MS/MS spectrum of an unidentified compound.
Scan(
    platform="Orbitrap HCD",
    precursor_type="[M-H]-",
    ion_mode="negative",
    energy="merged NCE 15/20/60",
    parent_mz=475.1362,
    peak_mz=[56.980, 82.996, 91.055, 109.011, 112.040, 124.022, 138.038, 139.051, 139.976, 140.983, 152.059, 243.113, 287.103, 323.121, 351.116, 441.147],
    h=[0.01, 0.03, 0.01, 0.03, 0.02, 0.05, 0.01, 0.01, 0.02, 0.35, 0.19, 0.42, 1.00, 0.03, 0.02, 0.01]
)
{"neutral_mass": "476.1440", "fragments": "323.121 C19H19N2OS-, 287.103 C15H15N2O4-, 243.113 C14H15N2O2-, 124.022 C6H6NS-, 109.011 C6H5S-", "formula": "C23H28N2O5S2", "rdbe": "11", "class": "Amino acids, peptides, and analogues", "smiles": "CCOC(=O)C(CCc1ccccc1)NC1CSC(c2cccs2)CN(CC(=O)O)C1=O", "name": "Temocapril"}
